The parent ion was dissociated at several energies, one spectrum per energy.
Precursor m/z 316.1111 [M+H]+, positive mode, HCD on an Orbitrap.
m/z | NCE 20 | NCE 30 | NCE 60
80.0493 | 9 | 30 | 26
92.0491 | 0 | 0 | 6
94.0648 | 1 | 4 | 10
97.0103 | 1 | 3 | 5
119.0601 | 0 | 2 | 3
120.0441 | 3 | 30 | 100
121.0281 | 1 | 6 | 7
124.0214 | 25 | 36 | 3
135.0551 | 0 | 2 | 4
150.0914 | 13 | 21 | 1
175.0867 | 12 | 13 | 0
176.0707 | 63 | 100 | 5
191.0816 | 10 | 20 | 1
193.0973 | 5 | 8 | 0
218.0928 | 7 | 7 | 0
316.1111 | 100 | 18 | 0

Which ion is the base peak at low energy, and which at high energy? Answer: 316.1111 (C16H18N3O2S+) and 120.0441 (C7H6NO+), respectively.
Fragments	191.0816 C10H11N2O2+, 176.0707 C10H10NO2+, 175.0867 C10H11N2O+, 150.0914 C9H12NO+, 124.0214 C6H6NS+, 120.0441 C7H6NO+, 94.0648 C6H8N+
Formula	C16H17N3O2S
Name	N-[4-({2-[(3-methyl-2-thienyl)methylene]hydrazino}carbonyl)phenyl]propanamide
Smiles	CCC(=O)Nc1ccc(C(=O)NN=Cc2sccc2C)cc1
